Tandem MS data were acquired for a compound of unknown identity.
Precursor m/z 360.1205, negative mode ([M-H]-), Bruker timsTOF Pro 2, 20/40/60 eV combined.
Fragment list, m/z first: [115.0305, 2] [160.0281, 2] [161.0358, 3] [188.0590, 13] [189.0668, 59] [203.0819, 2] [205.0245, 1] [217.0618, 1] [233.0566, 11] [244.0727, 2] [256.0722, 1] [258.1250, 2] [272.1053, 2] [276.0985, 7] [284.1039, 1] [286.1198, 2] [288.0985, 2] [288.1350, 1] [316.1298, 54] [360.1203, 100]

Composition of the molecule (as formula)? C17H19N3O6. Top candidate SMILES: CCn1c(=O)[nH]c2cc(C(=O)N3CCOC(CC(=O)O)C3)ccc2c1=O.
